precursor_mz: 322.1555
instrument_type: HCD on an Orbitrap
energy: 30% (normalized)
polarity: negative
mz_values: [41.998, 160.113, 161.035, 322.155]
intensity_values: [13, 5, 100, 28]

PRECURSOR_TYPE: [M-H]-. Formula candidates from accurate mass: C19H21N3O2 (-1.9 ppm), C11H23ClFN7O (-2.7 ppm), C13H26ClN3O4 (+4.9 ppm); 15 CHNOPSFCl formulas within 5 ppm. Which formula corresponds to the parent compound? C19H21N3O2. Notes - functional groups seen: amide, urea, benzene ring. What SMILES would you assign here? CC1(C)CN(C(=O)Nc2cccc(C(N)=O)c2)C1c1ccccc1.
